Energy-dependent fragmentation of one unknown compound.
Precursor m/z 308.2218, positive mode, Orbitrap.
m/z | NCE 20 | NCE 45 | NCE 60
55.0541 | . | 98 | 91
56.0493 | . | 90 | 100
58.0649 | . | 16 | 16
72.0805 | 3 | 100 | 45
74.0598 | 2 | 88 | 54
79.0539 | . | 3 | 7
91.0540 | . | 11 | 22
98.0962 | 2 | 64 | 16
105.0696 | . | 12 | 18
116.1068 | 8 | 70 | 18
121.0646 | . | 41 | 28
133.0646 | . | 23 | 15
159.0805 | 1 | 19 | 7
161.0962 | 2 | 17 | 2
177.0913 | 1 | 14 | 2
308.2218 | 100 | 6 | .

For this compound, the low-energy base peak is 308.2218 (C18H30NO3+) and the high-energy base peak is 56.0493 (C3H6N+).
adduct: [M+H]+
formula: C18H29NO3
smiles: OC(CNC(C)C)COc1ccc(CCOCC2CC2)cc1
name: Levobetaxolol
